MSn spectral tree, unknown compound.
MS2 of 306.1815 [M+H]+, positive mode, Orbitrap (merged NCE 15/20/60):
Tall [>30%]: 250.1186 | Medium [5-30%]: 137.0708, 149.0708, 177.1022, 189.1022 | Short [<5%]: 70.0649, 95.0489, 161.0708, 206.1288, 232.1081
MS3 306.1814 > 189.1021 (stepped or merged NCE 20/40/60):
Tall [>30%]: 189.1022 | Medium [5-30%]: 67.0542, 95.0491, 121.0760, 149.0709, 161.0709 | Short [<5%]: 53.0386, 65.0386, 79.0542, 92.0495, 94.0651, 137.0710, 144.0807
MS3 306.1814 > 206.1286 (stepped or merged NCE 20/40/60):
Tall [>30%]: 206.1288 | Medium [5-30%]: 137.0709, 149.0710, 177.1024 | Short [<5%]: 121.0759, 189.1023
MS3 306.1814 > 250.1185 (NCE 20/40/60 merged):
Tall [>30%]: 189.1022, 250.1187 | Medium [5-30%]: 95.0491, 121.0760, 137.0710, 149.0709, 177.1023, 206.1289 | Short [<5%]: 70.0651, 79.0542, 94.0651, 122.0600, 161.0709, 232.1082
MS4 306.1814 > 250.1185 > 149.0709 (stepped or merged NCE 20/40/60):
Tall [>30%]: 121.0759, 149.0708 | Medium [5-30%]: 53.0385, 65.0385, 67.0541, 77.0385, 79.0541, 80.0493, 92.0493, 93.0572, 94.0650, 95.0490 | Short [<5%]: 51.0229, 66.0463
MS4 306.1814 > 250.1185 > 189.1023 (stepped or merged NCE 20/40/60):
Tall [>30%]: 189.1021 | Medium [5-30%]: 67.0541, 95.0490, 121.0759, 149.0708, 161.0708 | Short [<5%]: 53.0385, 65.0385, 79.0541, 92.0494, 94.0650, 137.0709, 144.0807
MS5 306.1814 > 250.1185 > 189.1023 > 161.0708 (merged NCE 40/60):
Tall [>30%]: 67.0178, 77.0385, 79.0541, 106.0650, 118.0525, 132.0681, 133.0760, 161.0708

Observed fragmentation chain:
C16H24N3O3+ -(C5H11NO2)-> C11H13N2O+
C16H24N3O3+ -(C5H8O2)-> C11H16N3O+
C16H24N3O3+ -(C4H8)-> C12H16N3O3+ -(C4H7NO2)-> C8H9N2O+
C16H24N3O3+ -(C4H8)-> C12H16N3O3+ -(CH3NO2)-> C11H13N2O+ -(C2H4)-> C9H9N2O+
Formula: C16H23N3O3
Smiles: CC(C)(C)OC(=O)N1CC(Cn2nc3c(cc2=O)CCC3)C1
